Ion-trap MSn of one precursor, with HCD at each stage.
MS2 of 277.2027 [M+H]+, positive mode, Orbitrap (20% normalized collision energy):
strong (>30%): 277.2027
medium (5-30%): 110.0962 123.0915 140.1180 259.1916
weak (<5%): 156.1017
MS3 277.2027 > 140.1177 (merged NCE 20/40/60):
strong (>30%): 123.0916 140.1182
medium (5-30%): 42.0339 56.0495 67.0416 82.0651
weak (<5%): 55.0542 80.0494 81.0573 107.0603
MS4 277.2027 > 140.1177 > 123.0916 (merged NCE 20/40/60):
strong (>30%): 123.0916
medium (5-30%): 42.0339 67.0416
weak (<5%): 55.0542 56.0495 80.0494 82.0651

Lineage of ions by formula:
C15H25N4O+ -(C8H11NO)-> C7H14N3+ -(H3N)-> C7H11N2+
Formula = C15H24N4O
Smiles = Cc1cc(CCNC(=O)C23CCCC2NCC3)nn1C
